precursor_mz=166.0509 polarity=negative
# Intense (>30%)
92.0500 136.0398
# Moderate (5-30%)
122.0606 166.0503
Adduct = [M-H]-
Neutral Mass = 167.0582
Candidate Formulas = C8H9NO3 (-0.4 ppm), C6H11F2NS (+0.9 ppm)
Formula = C8H9NO3
Fragments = 136.0398 C7H6NO2-, 122.0606 C7H8NO-, 92.0500 C6H6N-
Neutral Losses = CH2O (formaldehyde) to 136.0398, CO2 (carbon dioxide) to 122.0606
Smiles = O=C(O)c1cc2c([nH]1)CCOC2
Instrument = Orbitrap ID-X
Collision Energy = NCE 20/30/60 merged
